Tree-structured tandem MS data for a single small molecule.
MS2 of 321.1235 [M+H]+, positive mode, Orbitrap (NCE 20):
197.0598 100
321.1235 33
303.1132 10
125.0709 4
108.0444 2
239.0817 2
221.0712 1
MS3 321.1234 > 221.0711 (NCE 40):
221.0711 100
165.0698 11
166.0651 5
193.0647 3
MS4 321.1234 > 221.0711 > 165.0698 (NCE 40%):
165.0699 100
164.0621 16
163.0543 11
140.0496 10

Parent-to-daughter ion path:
C19H17N2O3+ -(C5H8O2)-> C14H9N2O+ -(CN2O)-> C13H9+
Q: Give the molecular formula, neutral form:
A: C19H16N2O3
Q: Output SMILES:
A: Cc1ccc(C=NNC(=O)c2ccccc2Oc2ccccc2)o1
